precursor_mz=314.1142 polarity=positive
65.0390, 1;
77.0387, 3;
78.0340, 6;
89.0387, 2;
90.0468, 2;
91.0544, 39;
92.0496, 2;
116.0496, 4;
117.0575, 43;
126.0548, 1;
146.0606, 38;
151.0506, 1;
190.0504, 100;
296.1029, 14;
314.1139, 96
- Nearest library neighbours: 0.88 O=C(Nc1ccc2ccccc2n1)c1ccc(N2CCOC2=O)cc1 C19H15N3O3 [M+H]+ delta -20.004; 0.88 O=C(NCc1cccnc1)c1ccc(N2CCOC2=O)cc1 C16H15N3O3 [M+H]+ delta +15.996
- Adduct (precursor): [M+H]+
- Candidate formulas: C8H17ClFN7O3 (+1.2 ppm), C16H15N3O4 (+2.1 ppm), C17H16FN3S (+6.5 ppm), C12H21ClFNO5 (-7.4 ppm), C14H14F3N3O2 (+9.9 ppm); 45 CHNOPSFCl formulas within 10 ppm
- Empirical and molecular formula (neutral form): C16H15N3O4
- Formula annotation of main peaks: 296.1029 C16H14N3O3+; 190.0504 C10H8NO3+; 146.0606 C9H8NO+; 117.0575 C8H7N+; 78.0340 C5H4N+
- Elucidated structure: N(C(=O)c1ccc(N2CCOC2=O)cc1)c1ncccc1OC
- Instrument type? Bruker timsTOF Pro 2
- CE: stepped 20/40/60 eV
- CCS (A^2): 175.3
